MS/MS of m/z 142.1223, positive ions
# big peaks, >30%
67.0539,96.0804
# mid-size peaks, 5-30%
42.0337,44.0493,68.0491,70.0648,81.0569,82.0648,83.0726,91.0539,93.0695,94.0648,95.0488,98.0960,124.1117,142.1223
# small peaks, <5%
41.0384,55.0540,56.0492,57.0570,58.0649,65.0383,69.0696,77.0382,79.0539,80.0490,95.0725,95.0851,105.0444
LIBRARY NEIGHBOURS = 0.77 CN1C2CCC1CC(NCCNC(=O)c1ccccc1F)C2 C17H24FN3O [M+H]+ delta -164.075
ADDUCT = [M+H]+
FORMULA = C8H15NO
NP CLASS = Alkaloids > Ornithine alkaloids > Tropane alkaloids
GROUPS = alcohol; tertiary amine; piperidine; pyrrolidine
SMILES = CN1C2CCC1CC(O)C2
NAME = Tropine
REPORTED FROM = Duboisia myoporoides, Datura inoxia and others
INSTRUMENT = Orbitrap ID-X
COLLISION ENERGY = NCE 60
